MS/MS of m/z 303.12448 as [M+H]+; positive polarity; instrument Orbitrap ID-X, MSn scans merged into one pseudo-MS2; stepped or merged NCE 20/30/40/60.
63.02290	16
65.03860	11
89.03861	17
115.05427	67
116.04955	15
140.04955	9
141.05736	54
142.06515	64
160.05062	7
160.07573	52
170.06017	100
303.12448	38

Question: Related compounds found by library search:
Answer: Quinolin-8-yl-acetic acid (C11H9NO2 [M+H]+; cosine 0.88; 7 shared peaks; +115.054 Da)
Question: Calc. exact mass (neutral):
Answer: 302.1168
Question: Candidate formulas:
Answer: C15H23FOS2 (-0.8 ppm), C18H14N4O (+1.5 ppm), C11H20F2O7 (-1.7 ppm), C7H17ClF2N8O (-3.3 ppm), C10H18N6O3S (+3.6 ppm); 23 CHNOPSFCl formulas within 5 ppm
Question: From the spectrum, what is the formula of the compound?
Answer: C18H14N4O
Question: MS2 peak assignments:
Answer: 170.06017 C11H8NO+; 160.05062 C8H6N3O+; 142.06515 C10H8N+; 141.05736 C10H7N+; 140.04955 C10H6N+; 89.03861 C7H5+
Question: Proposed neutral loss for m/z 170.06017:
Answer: C7H7N3
Question: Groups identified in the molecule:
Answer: amide; benzene ring; imidazole
Question: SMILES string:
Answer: O=C(Nc1nc2ccccc2[nH]1)c1cccc(-n2cccc2)c1
Question: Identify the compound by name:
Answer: MKI-1
